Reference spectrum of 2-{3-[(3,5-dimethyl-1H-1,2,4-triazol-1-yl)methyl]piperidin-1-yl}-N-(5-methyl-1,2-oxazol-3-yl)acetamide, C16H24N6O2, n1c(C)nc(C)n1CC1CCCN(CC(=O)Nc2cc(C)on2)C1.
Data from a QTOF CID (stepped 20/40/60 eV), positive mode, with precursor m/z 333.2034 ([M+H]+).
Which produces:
strong (>30%): 110.0966 207.1607 333.2040
medium (5-30%): 98.0964 110.0717 111.0556 111.0945 136.0507 138.0915 164.1187 196.1450 221.1041 222.1218 236.1396
weak (<5%): 81.0702 82.0653 93.0449 112.0893 136.0873 182.0923
